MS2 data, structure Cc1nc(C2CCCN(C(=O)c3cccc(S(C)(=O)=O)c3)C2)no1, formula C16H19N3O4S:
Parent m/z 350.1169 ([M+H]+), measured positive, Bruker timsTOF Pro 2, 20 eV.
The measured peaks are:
183.0116[18]
308.1069[100]
310.1048[7]
350.1176[58]
CCS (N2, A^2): 182.4
